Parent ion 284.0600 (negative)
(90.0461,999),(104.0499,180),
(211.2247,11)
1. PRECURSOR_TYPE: [M-H]-
2. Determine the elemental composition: C12H15NO5S
3. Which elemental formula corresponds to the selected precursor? C12H14NO5S-
4. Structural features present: ester, amide, sulfone, methoxy, benzene ring
5. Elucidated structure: CCNC(=O)CS(=O)(=O)c1ccc(C(=O)OC)cc1
6. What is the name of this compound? methyl 4-[(ethylcarbamoyl)methanesulfonyl]benzoate
7. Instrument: Bruker timsTOF Pro 2
8. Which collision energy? 60 eV
9. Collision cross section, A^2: 171.0
